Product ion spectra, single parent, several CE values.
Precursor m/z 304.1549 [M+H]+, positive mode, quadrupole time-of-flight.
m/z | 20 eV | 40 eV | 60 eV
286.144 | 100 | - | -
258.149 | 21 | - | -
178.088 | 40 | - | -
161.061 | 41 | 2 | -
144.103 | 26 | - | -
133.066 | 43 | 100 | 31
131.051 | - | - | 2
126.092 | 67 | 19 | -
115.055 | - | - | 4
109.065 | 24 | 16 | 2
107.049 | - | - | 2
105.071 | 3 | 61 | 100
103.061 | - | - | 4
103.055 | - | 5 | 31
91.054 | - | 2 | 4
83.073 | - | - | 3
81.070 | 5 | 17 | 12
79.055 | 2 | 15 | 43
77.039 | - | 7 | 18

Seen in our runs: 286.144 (C17H20NO3+) tops the low-energy scan, 105.071 (C8H9+) tops the high-energy scan.
- Label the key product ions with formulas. 286.144 C17H20NO3+, 258.149 C16H20NO2+, 178.088 C10H12NO2+, 161.061 C10H9O2+, 144.103 C7H14NO2+, 133.066 C9H9O+, 126.092 C7H12NO+, 109.065 C7H9O+
- Best-fit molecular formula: C17H21NO4
- Annotated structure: C(NC(=O)C1COc2ccccc2C1)C(CC1CC1)C(=O)O
